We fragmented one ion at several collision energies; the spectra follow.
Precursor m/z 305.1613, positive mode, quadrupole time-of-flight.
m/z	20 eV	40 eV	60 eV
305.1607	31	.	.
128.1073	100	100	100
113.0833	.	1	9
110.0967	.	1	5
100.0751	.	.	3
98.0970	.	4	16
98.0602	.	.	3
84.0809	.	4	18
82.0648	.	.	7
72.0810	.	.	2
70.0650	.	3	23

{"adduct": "[M+H]+", "formula": "C15H20N4O3", "smiles": "CC1CN(C(C)C(=O)Nc2ccc3[nH]c(=O)[nH]c3c2)CCO1"}
